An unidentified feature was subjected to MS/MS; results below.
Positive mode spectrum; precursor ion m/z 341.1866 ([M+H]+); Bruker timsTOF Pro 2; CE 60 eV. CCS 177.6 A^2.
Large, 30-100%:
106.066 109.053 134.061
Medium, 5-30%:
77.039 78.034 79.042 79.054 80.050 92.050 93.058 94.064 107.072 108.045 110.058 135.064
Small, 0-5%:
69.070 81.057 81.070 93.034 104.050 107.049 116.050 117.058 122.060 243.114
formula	C20H24N2O3
smiles	O=C(CCc1cccnc1)Nc1ccc(OCC2CCOCC2)cc1
